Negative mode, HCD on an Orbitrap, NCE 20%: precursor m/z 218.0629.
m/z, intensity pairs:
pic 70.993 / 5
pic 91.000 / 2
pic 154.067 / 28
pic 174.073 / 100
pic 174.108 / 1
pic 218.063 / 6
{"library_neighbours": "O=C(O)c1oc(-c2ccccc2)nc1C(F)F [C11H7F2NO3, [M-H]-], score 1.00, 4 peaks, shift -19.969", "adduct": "[M-H]-", "formula": "C9H11F2NO3", "smiles": "CC(C)(C)c1nc(C(F)F)c(C(=O)O)o1"}
